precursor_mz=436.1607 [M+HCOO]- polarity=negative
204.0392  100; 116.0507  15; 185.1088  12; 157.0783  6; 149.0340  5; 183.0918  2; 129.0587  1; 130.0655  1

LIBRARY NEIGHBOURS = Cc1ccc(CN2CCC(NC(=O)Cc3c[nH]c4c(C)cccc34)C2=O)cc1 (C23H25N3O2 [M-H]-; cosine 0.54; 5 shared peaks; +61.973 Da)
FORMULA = C19H20F3N5O
SMILES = C1c2cc3ccccc3n2CCCN1C(=O)NCc1cn(C)nc1C(F)(F)F
INSTRUMENT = Bruker timsTOF Pro 2
COLLISION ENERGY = 40 eV
CCS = 201.0
